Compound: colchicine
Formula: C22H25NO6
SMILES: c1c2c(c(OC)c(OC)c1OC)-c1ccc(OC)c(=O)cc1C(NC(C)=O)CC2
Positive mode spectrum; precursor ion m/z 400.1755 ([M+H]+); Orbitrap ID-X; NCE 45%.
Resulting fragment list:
major | 282.124 [C18H18O3+] 310.118 [C19H18O4+] 295.096 [C18H15O4+] 267.101 [C17H15O3+] 311.091 [C18H15O5+] 285.112 [C17H17O4+] 283.096 [C17H15O4+]
moderate | 281.117 [C18H17O3+]
